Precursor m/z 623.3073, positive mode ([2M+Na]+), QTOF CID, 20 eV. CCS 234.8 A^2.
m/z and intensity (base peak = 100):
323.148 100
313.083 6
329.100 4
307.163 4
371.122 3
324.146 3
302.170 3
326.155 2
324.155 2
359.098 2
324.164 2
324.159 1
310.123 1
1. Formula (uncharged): C16H20N4O2
2. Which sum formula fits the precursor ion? C32H40N8NaO4+
3. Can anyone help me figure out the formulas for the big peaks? 323.148 C16H20N4NaO2+
